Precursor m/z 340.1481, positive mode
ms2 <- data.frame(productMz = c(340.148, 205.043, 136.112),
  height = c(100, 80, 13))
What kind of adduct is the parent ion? [M+H]+. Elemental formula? C19H21N3OS. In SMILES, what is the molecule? Cc1cccc2[nH]c(SCC(=O)N(c3ccccc3)C(C)C)nc12. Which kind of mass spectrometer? Orbitrap ID-X. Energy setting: NCE 20.
